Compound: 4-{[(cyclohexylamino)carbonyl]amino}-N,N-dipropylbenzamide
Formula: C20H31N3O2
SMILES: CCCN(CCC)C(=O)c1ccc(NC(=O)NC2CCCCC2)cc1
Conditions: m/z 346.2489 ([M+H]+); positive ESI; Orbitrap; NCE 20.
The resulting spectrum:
ABUNDANT (over 30%): 346.2486 [C20H32N3O2+]
LESS ABUNDANT (5 to 30%): 120.0440 [C7H6NO+] 245.1283 [C14H17N2O2+] 247.1438 [C14H19N2O2+]
